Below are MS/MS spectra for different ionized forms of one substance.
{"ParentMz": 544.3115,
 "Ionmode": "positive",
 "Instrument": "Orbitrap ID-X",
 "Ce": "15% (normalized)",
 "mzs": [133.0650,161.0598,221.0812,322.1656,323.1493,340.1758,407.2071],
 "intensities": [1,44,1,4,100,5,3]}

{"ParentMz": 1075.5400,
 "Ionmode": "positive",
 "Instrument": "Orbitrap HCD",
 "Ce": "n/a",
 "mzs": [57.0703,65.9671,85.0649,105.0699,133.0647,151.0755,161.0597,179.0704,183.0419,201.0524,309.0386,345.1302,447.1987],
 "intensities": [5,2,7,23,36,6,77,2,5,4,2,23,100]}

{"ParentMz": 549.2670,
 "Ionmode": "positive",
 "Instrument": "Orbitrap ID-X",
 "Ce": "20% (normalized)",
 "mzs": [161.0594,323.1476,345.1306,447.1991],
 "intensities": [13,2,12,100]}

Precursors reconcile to 526.2777 from 544.3115 as [M+NH4]+; 526.2754 from 1075.5400 as [2M+Na]+; 526.2778 from 549.2670 as [M+Na]+.
Question: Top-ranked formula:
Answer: C27H42O10
Question: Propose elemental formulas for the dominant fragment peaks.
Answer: from the [M+NH4]+ precursor, 323.1493 C17H23O6+; 161.0598 C10H9O2+
Question: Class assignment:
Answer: Tetracarboxylic acids and derivatives
Question: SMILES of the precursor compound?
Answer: CC(=O)OC1CC2C(COC(=O)CC(C)C)=COC(OC(=O)CC(C)C)C2C1(O)COC(=O)CC(C)C
